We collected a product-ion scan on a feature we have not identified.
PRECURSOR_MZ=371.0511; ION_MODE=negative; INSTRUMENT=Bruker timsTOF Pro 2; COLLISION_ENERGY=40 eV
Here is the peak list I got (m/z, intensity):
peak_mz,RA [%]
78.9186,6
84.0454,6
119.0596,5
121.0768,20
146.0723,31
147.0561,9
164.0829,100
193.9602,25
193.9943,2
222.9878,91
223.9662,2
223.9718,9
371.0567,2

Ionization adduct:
[M-H]-
MolecularFormula:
C17H17BrN4O
Give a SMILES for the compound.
O=C(NCc1cc2cc(Br)ccc2[nH]1)C1CCn2cncc2C1
